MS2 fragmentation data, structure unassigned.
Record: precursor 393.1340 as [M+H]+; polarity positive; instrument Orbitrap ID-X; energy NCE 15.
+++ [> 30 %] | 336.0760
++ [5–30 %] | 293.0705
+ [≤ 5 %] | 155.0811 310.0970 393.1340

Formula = C16H20N6O4S
Groups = amide; imide; urea; thioether; furan
Smiles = n1(CCC(N)=O)c(SC(C)C(=O)NC(=O)NC2CC2)nnc1-c1ccco1
